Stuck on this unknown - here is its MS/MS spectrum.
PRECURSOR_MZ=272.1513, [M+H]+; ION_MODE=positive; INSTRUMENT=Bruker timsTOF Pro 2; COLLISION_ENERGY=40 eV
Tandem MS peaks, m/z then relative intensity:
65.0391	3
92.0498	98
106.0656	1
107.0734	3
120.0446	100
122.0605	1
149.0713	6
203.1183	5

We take [M+H]+, so the intact neutral weighs 272.1513 - 1.0073 = 271.1440 Da.
With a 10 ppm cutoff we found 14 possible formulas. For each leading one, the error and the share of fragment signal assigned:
C11H18FN5O2 -1.6 ppm, 100%
C14H17N5O +2.6 ppm, 100%
C12H22N3O2P -3.5 ppm, 98%
C11H21N5OS -9.8 ppm, 100%
Rather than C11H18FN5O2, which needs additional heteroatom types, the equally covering C14H17N5O is selected (+2.6 ppm, RDBE 9).
Assign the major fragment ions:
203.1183 C12H15N2O+, loss of C2H3N3
149.0713 C8H9N2O+, loss of C6H9N3
120.0446 C7H6NO+, loss of C7H12N4
92.0498 C6H6N+, loss of C8H12N4O
65.0391 C5H5+, loss of C9H13N5O
Likely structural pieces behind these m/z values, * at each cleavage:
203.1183 *C1CCCN(C(=O)c2cncc(C)c2)C1
120.0446 *C(=O)c1cncc(C)c1
92.0498 *c1cncc(C)c1
Final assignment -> 3-methyl-5-[3-(1H-1,2,3-triazol-1-yl)piperidine-1-carbonyl]pyridine, C14H17N5O, Cc1cncc(C(=O)N2CCCC(n3ccnn3)C2)c1
